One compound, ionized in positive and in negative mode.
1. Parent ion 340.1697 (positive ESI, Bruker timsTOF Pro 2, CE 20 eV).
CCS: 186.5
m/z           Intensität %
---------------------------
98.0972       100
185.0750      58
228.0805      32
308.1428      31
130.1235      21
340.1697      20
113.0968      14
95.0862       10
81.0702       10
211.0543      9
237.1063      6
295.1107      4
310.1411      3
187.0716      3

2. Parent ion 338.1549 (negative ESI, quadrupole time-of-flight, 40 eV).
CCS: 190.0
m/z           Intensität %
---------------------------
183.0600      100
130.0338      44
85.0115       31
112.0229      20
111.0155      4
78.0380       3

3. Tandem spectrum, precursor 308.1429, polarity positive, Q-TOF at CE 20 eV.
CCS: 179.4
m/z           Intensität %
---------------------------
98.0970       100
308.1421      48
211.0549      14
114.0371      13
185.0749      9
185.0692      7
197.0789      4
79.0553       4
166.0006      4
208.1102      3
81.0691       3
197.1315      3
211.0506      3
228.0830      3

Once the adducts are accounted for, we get 339.1624 from 340.1697 as [M+H]+, 339.1622 from 338.1549 as [M-H]-, 339.1618 from 308.1429 as [M+H-CH3OH]+.
{"formula": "C16H25N3O3S", "fragments": "from the [M+H]+ precursor, 308.1428 C15H22N3O2S+; 228.0805 C9H14N3O2S+; 185.0750 C8H13N2OS+; 130.1235 C7H16NO+; 98.0972 C6H12N+", "smiles": "CCNC(=O)c1cc(NC(=O)NCC2(CCOC)CC2)c(C)s1"}
